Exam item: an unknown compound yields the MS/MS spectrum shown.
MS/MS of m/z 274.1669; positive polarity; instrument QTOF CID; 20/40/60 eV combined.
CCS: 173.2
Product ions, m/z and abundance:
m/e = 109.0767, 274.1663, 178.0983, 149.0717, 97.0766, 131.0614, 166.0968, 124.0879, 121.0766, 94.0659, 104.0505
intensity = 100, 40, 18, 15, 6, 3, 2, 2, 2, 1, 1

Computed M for [M+H]+: 274.1669 - 1.0073 = 273.1596
10 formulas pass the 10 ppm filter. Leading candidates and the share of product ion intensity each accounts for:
C11H20FN5O2 -1.8 ppm, 75%
C14H19N5O +2.4 ppm, 100%
C12H24N3O2P -3.6 ppm, 75%
The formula C14H19N5O best accounts for the observed fragments, at +2.4 ppm and RDBE 8.
Interpretation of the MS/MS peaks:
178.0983 C9H12N3O+, loss of C5H8N2
149.0717 C8H9N2O+, loss of C6H11N3
131.0614 C8H7N2+, loss of C6H13N3O
109.0767 C6H9N2+, loss of C8H11N3O
97.0766 C5H9N2+, loss of C9H11N3O
Match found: C14H19N5O / Cc1c(CNC(=O)c2cncnc2C(C)C)cnn1C
